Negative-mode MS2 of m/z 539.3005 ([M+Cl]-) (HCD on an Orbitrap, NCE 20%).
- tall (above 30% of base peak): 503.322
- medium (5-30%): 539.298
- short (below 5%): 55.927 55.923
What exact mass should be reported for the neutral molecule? 504.3312
Which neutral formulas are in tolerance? C27H44N4O5 (-0.1 ppm), C25H46F2N4O2S (+0.3 ppm), C22H45ClF4N6 (-3.8 ppm); 44 CHNOPSFCl formulas within 5 ppm
Determine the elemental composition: C27H44N4O5
From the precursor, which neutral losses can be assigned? ClH (hydrogen chloride) to 503.322
Output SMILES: CCCCCC(=O)NC(Cc1ccc(O)cc1)C(=O)NC(C(=O)NCCCCCC(N)=O)C(C)CC
Name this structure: dihexa
